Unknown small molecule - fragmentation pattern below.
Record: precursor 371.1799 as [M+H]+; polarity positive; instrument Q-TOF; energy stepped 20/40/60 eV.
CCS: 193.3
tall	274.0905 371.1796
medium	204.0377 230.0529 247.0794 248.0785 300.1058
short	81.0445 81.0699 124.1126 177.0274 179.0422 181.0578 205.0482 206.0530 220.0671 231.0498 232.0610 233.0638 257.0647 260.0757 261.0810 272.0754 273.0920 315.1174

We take [M+H]+, so the intact neutral weighs 371.1799 - 1.0073 = 370.1726 Da.
75 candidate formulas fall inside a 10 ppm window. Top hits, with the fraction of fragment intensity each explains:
C14H26N8S2 +1.2 ppm, 93%
C19H20F2N6 +2.4 ppm, 93%
C13H22N8O5 +3.5 ppm, 93%
C11H24F2N8O2S +4.1 ppm, 87%
C13H30N4O4S2 +4.8 ppm, 90%
Fragment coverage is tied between C19H20F2N6 and C14H26N8S2; the assignment is C19H20F2N6 (+2.4 ppm, RDBE 12).
What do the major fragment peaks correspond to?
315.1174 C15H13F2N6+, loss of C4H8
300.1058 C15H12F2N5+, loss of C4H9N
274.0905 C13H10F2N5+, loss of C6H11N
260.0757 C12H8F2N5+, loss of C7H13N
233.0638 C11H7F2N4+, loss of C8H14N2
231.0498 C11H5F2N4+, loss of C8H16N2
Bond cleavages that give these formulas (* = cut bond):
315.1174 *N1CCN(c2ncnc3c2cnn3-c2ccc(F)c(F)c2)CC1
300.1058 *CCN(CC*)c1ncnc2c1cnn2-c1ccc(F)c(F)c1
233.0638 *c1ncnc2c1cnn2-c1ccc(F)c(F)c1
231.0498 *c1ncnc2c1cnn2-c1ccc(F)c(F)c1
Our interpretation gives 1-[1-(3,4-difluorophenyl)-1H-pyrazolo[3,4-d]pyrimidin-4-yl]-4-(2-methylprop-2-en-1-yl)piperazine (C19H20F2N6): C=C(C)CN1CCN(c2ncnc3c2cnn3-c2ccc(F)c(F)c2)CC1
